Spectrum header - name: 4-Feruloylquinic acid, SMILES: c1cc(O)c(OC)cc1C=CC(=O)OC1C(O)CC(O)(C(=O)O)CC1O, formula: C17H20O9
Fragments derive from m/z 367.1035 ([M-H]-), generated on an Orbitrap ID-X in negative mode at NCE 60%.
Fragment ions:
strong (>30%): 93.0338 [C6H5O-] 134.0365 [C8H6O2-] 173.0445 [C7H9O5-]
medium (5-30%): 67.0183 [C4H3O-] 111.0444 [C6H7O2-] 137.0236 [C7H5O3-] 117.0338 [C8H5O-] 71.0131 [C3H3O2-] 193.0494 [C10H9O4-] 59.0132 [C2H3O2-]
weak (<5%): 69.0339 [C4H5O-] 83.0495 [C5H7O-] 109.0289 [C6H5O2-] 155.0341 [C7H7O4-] 57.0340 [C3H5O-] 43.0184 [C2H3O-]
